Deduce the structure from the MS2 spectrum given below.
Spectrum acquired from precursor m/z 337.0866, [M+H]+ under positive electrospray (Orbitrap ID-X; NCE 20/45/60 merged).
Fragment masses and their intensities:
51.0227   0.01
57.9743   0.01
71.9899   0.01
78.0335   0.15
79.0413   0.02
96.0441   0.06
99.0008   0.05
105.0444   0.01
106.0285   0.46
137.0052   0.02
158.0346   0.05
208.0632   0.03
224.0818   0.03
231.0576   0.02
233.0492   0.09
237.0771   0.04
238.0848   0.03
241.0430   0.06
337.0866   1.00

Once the [M+H]+ adduct is accounted for, M = 337.0866 - 1.0073 = 336.0793 Da.
Candidates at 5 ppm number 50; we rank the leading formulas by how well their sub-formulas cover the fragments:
C16H12N6OS 0.0 ppm, 100%
C13H13FN6O2S -3.4 ppm, 100%
C15H14ClFN4O2 +1.2 ppm, 92%
C14H14FN4O3P +1.7 ppm, 88%
Tied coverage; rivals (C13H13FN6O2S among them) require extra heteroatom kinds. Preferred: C16H12N6OS, 0.0 ppm, RDBE 14.
The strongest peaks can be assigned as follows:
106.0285 C6H4NO+, loss of C10H9N5S
78.0335 C5H4N+, loss of C11H9N5OS
Bond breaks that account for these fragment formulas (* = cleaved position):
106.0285 *C(=O)c1cccnc1
78.0335 *c1cccnc1
So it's Cc1nnc2sc(-c3cccc(NC(=O)c4cccnc4)c3)nn12, which fits C16H12N6OS.
